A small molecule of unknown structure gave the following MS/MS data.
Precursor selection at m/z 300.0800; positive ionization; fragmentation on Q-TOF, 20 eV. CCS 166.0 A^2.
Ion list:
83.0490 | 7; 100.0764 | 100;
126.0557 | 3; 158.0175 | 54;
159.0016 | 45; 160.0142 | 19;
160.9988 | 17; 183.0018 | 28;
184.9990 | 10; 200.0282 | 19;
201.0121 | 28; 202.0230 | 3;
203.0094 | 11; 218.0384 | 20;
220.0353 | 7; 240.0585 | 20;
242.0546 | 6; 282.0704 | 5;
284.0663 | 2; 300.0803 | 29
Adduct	[M+H]+
Formula	C14H15ClFNO3
Smiles	c1cc(Cl)c(F)cc1C(CC(=O)O)NC(=O)CCC=C
